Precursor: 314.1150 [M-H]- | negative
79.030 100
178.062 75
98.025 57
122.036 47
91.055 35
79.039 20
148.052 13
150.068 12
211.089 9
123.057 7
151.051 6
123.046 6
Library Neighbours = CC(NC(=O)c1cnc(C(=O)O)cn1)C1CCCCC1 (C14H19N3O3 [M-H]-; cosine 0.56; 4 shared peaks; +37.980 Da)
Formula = C16H17N3O4
Fragments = 178.062 C8H8N3O2-, 150.068 C7H8N3O-, 148.052 C7H6N3O-, 122.036 C5H4N3O-, 98.025 C4H4NO2-, 91.055 C7H7-, 79.030 C4H3N2-
Smiles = c1nc(C(=O)NC(C)C(O)Cc2ccccc2)cnc1C(=O)O
Instrument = Bruker timsTOF Pro 2
Collision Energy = 40 eV
Ccs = 186.5
